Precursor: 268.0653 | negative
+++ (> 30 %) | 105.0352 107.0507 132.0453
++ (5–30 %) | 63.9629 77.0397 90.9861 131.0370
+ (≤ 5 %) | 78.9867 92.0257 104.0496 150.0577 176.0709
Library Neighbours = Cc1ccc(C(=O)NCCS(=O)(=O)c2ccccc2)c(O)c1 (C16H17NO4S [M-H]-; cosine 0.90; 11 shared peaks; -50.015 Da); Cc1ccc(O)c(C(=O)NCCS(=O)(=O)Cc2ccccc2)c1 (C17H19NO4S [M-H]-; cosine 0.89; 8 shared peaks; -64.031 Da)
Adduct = [M-H]-
Formula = C12H15NO4S
Fragments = 132.0453 C8H6NO-, 107.0507 C7H7O-, 105.0352 C7H5O-, 90.9861 C2H3O2S-, 78.9867 CH3O2S-, 77.0397 C6H5-, 63.9629 O2S-
Name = 4-(2-hydroxy-5-methylbenzoyl)-1lambda6-thiomorpholine-1,1-dione
Smiles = Cc1ccc(O)c(C(=O)N2CCS(=O)(=O)CC2)c1
Instrument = Bruker timsTOF Pro 2
Collision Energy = 60 eV
Ccs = 158.0
